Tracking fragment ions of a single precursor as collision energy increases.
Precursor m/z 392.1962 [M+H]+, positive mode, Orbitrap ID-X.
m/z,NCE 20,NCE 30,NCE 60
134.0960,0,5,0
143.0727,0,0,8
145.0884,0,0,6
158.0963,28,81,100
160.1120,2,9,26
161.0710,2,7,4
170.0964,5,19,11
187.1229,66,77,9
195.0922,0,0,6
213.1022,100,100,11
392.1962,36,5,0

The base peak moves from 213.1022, C13H13N2O+, at the lowest energy to 158.0963, C11H12N+, at the highest.
fragments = 213.1022 C13H13N2O+; 187.1229 C12H15N2+; 170.0964 C12H12N+; 160.1120 C11H14N+; 158.0963 C11H12N+
formula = C23H25N3O3
name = ETHYL 2-(4-{[(1-METHYL-1,3,4,6-TETRAHYDRO-5H-AZEPINO[5,4,3-CD]INDOL-5-YL)CARBONYL]AMINO}PHENYL)ACETATE
smiles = CCOC(=O)Cc1ccc(NC(=O)N2CCc3cn(C)c4cccc(c34)C2)cc1
